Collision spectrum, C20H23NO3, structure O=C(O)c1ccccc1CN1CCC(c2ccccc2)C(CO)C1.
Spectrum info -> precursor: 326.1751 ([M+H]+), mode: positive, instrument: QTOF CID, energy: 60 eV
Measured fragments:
strong (>30%): 135.0450 [C8H7O2+] 79.0551 [C6H7+] 77.0396 [C6H5+]
medium (5-30%): 146.0610 [C9H8NO+] 133.0290 [C8H5O2+] 119.0499 [C8H7O+] 107.0501 [C7H7O+] 91.0550 [C7H7+]
weak (<5%): 129.0700 [C10H9+] 117.0706 [C9H9+] 115.0553 [C9H7+]
